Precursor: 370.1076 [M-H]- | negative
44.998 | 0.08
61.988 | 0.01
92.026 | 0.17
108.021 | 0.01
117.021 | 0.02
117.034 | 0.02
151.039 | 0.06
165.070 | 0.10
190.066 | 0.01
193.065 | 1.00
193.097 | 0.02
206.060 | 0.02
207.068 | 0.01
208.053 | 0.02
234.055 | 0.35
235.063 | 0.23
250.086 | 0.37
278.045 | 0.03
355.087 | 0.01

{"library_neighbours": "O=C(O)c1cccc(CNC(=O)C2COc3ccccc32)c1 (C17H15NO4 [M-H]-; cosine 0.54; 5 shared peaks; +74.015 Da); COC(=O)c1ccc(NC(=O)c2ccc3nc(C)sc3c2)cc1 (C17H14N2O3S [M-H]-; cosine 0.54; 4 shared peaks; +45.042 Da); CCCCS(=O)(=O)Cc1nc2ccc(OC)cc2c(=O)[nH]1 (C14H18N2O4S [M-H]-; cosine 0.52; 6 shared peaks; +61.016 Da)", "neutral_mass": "371.1158", "formula": "C23H17NO4", "fragments": "278.045 C16H8NO4-, 250.086 C16H12NO2-, 235.063 C15H9NO2-, 234.055 C15H8NO2-, 193.065 C14H9O-, 92.026 C6H4O-", "rdbe": "16", "class": "Phenylpropanoids and polyketides / Isoflavonoids", "smiles": "c1(OC)cccc(C(=O)Nc2oc3ccccc3c(=O)c2-c2ccccc2)c1", "instrument": "Orbitrap ID-X", "collision_energy": "NCE 60"}
